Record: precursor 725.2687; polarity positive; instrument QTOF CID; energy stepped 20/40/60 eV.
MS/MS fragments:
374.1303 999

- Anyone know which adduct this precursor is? [2M+Na]+
- So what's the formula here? C14H20F3N3O4
